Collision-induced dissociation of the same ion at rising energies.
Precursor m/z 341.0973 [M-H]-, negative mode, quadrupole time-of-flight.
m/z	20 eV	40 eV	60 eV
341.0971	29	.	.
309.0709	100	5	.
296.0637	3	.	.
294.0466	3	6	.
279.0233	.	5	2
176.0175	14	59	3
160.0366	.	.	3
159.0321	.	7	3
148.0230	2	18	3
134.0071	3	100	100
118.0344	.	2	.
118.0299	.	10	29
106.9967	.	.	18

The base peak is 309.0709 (C17H13N2O2S-) when the collision energy is low and 134.0071 (C7H4NS-) when it is high.
Identify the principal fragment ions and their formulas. 309.0709 C17H13N2O2S-, 176.0175 C9H6NOS-, 134.0071 C7H4NS-
Molecular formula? C18H18N2O3S
Assigned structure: COCC(NC(=O)c1ccc2ncsc2c1)c1cccc(OC)c1
